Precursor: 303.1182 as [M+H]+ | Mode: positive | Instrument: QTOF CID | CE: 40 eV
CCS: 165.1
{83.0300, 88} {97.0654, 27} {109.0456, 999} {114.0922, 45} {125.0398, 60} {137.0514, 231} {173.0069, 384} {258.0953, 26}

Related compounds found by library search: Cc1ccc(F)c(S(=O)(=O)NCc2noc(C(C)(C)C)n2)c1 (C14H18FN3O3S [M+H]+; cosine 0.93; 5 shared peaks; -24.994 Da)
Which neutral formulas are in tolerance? C13H19FN2O3S (+2.9 ppm), C12H24ClFO3S (-3.1 ppm), C8H15ClN10O (-3.2 ppm), C14H12F2N6 (+5.9 ppm), C7H20FN6O2PS (+6.3 ppm); 48 CHNOPSFCl formulas within 10 ppm
Determine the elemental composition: C13H19FN2O3S
Please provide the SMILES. CCC(CC)(NS(=O)(=O)c1c(C)cccc1F)C(N)=O
Compound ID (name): 2-ethyl-2-(2-fluoro-6-methylbenzenesulfonamido)butanamide
